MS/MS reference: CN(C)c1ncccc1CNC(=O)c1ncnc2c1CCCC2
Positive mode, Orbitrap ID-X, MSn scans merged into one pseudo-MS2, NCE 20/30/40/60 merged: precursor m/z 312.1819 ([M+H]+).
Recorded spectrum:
65.0384|62 78.0337|4(C5H4N+) 79.0415|7(C5H5N+) 79.0541|19 80.0494|5(C5H6N+) 92.0493|17(C6H6N+) 96.0443|5 108.0681|7(C6H8N2+) 110.0599|59 121.0759|4(C7H9N2+) 123.0915|35(C7H11N2+) 133.0758|17(C8H9N2+) 135.0915|100(C8H11N2+) 190.0974|20(C10H12N3O+) 280.1557|8(C16H18N5+) 312.1818|12(C17H22N5O+)
